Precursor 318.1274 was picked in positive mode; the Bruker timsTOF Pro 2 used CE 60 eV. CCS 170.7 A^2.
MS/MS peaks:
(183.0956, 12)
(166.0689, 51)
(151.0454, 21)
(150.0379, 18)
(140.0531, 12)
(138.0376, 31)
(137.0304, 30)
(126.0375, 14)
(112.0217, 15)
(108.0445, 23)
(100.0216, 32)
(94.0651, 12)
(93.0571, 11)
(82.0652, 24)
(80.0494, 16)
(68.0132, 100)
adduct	[M+H]+
candidate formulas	C16H19N3O2S (+1.0 ppm), C9H22ClFN5O2P (+5.5 ppm), C10H19ClF3N5O (-9.1 ppm), C12H15N9S (+9.5 ppm); 48 CHNOPSFCl formulas within 10 ppm
formula	C16H19N3O2S
fragments	166.0689 C9H12NS+; 151.0454 C8H9NS+; 138.0376 C7H8NS+; 137.0304 C7H7NS+; 108.0445 C6H6NO+; 100.0216 C4H6NS+; 82.0652 C5H8N+; 68.0132 C3H2NO+
groups	amide, piperidine, thiazole
smiles	Cc1csc(C2CCN(C(=O)c3conc3C3CC3)CC2)n1
